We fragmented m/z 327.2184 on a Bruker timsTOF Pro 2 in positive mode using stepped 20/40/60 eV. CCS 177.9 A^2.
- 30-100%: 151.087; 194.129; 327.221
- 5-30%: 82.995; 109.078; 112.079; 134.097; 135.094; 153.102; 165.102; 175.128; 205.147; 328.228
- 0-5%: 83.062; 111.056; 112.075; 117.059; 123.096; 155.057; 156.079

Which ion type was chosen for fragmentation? [M+H]+
Elemental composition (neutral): C19H26N4O
Candidate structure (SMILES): Cn1ccnc1C1OCCC1CNCC1(c2ccccn2)CCC1
